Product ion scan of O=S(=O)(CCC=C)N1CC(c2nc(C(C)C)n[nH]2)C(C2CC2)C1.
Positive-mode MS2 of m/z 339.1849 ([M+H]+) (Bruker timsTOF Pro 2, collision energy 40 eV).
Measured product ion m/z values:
{[112.0873,0.19] [C5H10N3+], [125.0955,0.09], [138.1035,0.23] [C7H12N3+], [150.1034,0.28] [C8H12N3+], [162.1033,0.13] [C9H12N3+], [164.1195,0.08] [C9H14N3+], [176.1177,0.23] [C10H14N3+], [177.1178,0.16], [178.1348,0.30] [C10H16N3+], [188.1192,0.07] [C11H14N3+], [190.1346,0.11] [C11H16N3+], [191.1307,1.00] [C10H15N4+], [192.1505,0.82] [C11H18N3+], [204.1505,0.09] [C12H18N3+], [205.1464,0.23] [C11H17N4+], [219.1618,0.19] [C12H19N4+], [221.1774,0.17] [C12H21N4+], [339.1857,0.07] [C16H27N4O2S+]}
CCS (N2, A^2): 180.8
